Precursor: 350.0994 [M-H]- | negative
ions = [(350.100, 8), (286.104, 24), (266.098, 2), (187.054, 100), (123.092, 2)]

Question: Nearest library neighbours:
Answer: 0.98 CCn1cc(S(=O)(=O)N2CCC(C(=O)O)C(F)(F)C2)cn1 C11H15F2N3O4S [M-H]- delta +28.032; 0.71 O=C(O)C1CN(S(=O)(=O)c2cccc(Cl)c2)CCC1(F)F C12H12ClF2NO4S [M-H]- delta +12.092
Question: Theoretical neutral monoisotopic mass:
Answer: 351.1064
Question: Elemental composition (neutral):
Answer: C13H19F2N3O4S
Question: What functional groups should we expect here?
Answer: carboxylic acid, sulfonamide, piperidine, pyrazole
Question: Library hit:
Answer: 1-[(1-ethyl-3,5-dimethyl-1H-pyrazol-4-yl)sulfonyl]-3,3-difluoropiperidine-4-carboxylic acid
Question: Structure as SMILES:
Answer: CCn1nc(C)c(S(=O)(=O)N2CCC(C(=O)O)C(F)(F)C2)c1C
Question: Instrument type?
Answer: Bruker timsTOF Pro 2
Question: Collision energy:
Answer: 20 eV
Question: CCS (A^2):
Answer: 171.8
